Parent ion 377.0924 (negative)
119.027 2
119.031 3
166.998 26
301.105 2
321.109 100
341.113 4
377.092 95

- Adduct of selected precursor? [M+Cl]-
- Formulas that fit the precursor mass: C13H21F3N2O3S (+1.5 ppm), C18H24ClFOS (+2.8 ppm), C8H17ClF2N10O (-3.9 ppm); 73 CHNOPSFCl formulas within 10 ppm
- Elemental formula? C13H21F3N2O3S
- Annotate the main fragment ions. 341.113 C13H20F3N2O3S-; 321.109 C13H19F2N2O3S-; 166.998 C5H5F2O2S-
- Compound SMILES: CCN(CCNC(=O)C1CS(=O)(=O)CC1C(F)(F)F)C1CC1
- Instrument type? Bruker timsTOF Pro 2
- Collision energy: 20 eV
- Collision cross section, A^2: 178.0
